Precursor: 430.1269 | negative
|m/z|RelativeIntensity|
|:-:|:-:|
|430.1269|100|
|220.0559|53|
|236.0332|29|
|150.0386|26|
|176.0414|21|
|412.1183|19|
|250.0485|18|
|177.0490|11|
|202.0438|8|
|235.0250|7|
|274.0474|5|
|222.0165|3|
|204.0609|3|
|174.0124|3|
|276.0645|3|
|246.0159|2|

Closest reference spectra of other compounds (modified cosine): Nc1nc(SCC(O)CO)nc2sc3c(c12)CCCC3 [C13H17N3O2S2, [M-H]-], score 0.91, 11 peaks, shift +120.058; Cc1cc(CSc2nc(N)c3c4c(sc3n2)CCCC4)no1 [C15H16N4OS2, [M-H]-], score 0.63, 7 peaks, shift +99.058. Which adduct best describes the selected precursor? [M-H]-. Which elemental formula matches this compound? C21H25N3O3S2. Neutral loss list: H2O (water) to 412.1183. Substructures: alcohol; methoxy; thioether; benzene ring; thiophene; pyrimidine. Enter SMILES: COc1ccc(COCC(O)CSc2nc(N)c3c4c(sc3n2)CCCC4)cc1. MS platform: Bruker timsTOF Pro 2. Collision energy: 20/40/60 eV combined. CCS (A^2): 200.9.
